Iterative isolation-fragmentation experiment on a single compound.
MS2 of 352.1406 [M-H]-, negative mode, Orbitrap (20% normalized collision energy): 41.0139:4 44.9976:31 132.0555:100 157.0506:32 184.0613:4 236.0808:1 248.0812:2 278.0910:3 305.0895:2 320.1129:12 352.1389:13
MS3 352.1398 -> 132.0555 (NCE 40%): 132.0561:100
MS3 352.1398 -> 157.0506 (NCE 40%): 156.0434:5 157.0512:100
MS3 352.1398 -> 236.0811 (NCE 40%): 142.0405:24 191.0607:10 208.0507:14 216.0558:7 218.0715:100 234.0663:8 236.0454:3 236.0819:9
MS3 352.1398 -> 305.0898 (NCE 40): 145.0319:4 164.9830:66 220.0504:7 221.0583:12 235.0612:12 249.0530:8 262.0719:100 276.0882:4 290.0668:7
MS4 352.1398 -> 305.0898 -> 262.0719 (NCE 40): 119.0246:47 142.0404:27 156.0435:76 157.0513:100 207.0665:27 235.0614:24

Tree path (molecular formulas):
C18H18N5O3- -(C2H7O)-> C16H11N5O2- -(C2H3O)-> C14H8N5O-
Give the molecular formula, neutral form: C18H19N5O3. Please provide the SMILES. COc1cc(OC)c(C2N=C(N)Nc3nc4ccccc4n32)cc1OC.
